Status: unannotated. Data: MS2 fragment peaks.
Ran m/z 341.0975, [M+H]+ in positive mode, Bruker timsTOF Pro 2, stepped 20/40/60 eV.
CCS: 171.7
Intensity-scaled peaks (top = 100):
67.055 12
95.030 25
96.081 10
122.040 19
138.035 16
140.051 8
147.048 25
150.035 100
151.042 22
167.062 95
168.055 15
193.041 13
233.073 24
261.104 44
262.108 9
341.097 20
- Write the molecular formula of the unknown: C15H17FN2O4S
- Please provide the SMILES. c1ccc(OCc2noc(CC3(CS(C)(=O)=O)CC3)n2)cc1F
